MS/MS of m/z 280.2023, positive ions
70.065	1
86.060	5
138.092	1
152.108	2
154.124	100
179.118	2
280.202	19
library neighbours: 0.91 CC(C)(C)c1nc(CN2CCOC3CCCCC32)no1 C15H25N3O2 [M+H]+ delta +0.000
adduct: [M+H]+
formula: C15H25N3O2
fragments: 154.124 C9H16NO+, 86.060 C4H8NO+
groups: tertiary amine, morpholine
smiles: CC(C)(C)c1nc(CN2CCOC(C3CCC3)C2)no1
instrument: Bruker timsTOF Pro 2
collision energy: 20 eV
ccs: 174.2
